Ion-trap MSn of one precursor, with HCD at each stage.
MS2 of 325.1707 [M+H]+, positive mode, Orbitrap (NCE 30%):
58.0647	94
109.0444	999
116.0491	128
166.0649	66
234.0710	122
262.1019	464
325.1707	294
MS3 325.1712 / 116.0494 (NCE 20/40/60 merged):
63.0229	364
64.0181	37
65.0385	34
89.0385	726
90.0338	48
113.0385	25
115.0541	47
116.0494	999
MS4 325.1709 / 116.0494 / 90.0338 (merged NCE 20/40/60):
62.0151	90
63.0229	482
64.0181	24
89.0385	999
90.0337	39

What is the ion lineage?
C20H22FN2O+, minus C12H16FNO gives C8H6N+, minus C2H2 gives C6H4N+
Molecular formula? C20H21FN2O
Structure, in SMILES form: CN(C)CCCC1(c2ccc(F)cc2)OCc2cc(C#N)ccc21
Structure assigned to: Escitalopram
